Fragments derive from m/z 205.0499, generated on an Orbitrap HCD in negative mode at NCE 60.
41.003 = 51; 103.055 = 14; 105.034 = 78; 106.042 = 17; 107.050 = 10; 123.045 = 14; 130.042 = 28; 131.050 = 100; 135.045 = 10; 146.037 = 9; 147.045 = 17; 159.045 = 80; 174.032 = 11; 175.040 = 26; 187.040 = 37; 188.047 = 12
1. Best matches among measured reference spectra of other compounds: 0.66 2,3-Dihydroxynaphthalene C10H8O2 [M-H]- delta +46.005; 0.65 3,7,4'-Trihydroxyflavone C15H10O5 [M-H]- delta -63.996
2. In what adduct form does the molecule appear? [M-H]-
3. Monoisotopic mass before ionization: 206.0579
4. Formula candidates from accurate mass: C6H11ClN4O2 (+0.6 ppm), C6H10F4O3 (+2.8 ppm), C11H10O4 (-3.6 ppm); 6 CHNOPSFCl formulas within 5 ppm
5. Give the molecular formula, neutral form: C11H10O4
6. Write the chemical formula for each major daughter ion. 187.040 C11H7O3-, 175.040 C10H7O3-, 159.045 C10H7O2-, 131.050 C9H7O-, 130.042 C9H6O-
7. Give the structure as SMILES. Cc1cc(O)cc2c(=O)oc(CO)cc12
8. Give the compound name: 7-Hydroxy-3-(hydroxymethyl)-5-methylisochromen-1-one
